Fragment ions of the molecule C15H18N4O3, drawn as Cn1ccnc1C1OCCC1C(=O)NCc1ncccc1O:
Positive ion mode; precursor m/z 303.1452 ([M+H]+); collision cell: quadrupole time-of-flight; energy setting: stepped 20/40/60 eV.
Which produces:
303.146 100 C15H19N4O3+
179.082 97 C9H11N2O2+
153.103 60 C8H13N2O+
108.045 31 C6H6NO+
123.092 18 C7H11N2+
135.092 17 C8H11N2+
107.061 15 C6H7N2+
122.084 14 C7H10N2+
111.056 14 C5H7N2O+
133.077 12 C8H9N2+
121.076 12 C7H9N2+
285.135 11 C15H17N4O2+
109.042 9 C5H5N2O+
97.029 9 C5H5O2+
120.069 8 C7H8N2+
83.061 7 C4H7N2+
